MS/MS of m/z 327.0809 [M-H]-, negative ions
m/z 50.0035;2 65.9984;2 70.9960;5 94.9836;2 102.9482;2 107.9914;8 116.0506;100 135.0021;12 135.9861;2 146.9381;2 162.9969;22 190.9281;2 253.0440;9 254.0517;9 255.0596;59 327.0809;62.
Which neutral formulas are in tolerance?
C17H16N2O3S (0.0 ppm), C9H20N4O5S2 (+2.0 ppm), C10H22ClN4O2PS (-2.4 ppm), C12H11F3N6O2 (-4.2 ppm), C14H23ClF2S2 (-4.9 ppm); 40 CHNOPSFCl formulas within 5 ppm
Which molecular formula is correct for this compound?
C17H16N2O3S
What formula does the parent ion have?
C17H15N2O3S-
Fragmentation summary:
255.0596 C14H11N2OS-; 254.0517 C14H10N2OS-; 253.0440 C14H9N2OS-; 162.9969 C7H3N2OS-; 135.0021 C6H3N2S-
Putative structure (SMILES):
CCOC(=O)c1sc2nc(Cc3ccccc3)[nH]c(=O)c2c1C
MS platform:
Orbitrap ID-X, MSn scans merged into one pseudo-MS2
CE:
NCE 20/40/60 merged
